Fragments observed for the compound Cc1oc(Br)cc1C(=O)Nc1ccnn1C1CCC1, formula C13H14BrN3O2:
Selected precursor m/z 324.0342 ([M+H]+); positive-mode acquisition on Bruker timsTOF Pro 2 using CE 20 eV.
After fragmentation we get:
(324.0346, 100)
(269.9879, 97)
(186.9398, 18)
(190.0624, 15)
(110.0355, 10)
(244.1085, 9)
(251.9776, 7)
(202.0613, 6)
(203.0695, 5)
(164.0826, 5)
(162.0669, 4)
(160.9601, 4)
(216.1146, 4)
(172.9604, 4)
(306.0247, 3)
(122.0357, 3)
CCS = 168.8
